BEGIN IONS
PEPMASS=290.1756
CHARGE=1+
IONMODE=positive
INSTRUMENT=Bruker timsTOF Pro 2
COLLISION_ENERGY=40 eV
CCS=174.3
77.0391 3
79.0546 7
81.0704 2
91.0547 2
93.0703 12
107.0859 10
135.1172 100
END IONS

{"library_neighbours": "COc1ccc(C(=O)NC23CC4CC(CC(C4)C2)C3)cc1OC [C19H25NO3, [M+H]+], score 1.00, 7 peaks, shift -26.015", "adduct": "[M+H]+", "formula": "C17H23NO3", "groups": "amide, methoxy, furan", "smiles": "COCc1ccc(C(=O)NC23CC4CC(CC(C4)C2)C3)o1"}
